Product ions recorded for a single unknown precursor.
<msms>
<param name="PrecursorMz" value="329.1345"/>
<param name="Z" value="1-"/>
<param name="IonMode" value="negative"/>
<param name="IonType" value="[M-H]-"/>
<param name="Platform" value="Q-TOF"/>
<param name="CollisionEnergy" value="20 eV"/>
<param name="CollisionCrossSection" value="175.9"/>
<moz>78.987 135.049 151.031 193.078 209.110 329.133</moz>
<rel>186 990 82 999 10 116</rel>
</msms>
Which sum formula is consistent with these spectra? C15H23FN2O3S. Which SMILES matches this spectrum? CC(C)Nc1cc(F)ccc1NC(=O)CS(=O)(=O)C(C)(C)C.
